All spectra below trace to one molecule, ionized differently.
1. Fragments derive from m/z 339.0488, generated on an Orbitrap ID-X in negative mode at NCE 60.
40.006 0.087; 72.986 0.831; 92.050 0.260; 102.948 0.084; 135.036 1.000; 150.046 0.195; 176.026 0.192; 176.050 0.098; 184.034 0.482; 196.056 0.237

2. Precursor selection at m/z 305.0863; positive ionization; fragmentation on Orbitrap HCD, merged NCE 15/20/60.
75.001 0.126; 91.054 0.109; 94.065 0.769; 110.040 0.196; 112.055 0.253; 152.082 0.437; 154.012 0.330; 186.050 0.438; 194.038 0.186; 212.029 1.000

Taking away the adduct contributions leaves 304.0794 from 339.0488 as [M+Cl]-, 304.0790 from 305.0863 as [M+H]+.
- Anyone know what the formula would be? C14H13FN4OS
- Top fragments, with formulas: from the [M+H]+ precursor, 212.029 C8H7FN3OS+; 186.050 C7H9FN3S+; 154.012 C7H5FNS+; 152.082 C7H10N3O+; 94.065 C6H8N+
- Compound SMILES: c1cccc(NC(=O)NNC(=S)Nc2ccc(F)cc2)c1
